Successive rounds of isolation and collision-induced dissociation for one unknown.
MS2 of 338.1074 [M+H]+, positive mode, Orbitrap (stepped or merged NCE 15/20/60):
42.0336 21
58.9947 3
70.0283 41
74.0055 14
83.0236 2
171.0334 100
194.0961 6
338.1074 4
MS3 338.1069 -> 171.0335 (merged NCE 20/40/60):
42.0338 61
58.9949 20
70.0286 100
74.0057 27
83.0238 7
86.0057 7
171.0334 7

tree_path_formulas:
C17H16N5OS+ -(C12H9N)-> C5H7N4OS+
FORMULA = C17H15N5OS
NAME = 1-(9H-carbazol-9-yl)-2-[(1-methyl-1H-tetrazol-5-yl)sulfanyl]propan-1-one
SMILES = CC(Sc1nnnn1C)C(=O)n1c2ccccc2c2ccccc21
